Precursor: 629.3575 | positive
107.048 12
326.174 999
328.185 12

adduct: [2M+Na]+
formula: C18H25NO3
groups: amide, alcohol, benzene ring
smiles: CC(O)(C(=O)NCc1ccc(OC2CCCC2)cc1)C1CC1
instrument: Bruker timsTOF Pro 2
collision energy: 60 eV
ccs: 254.7
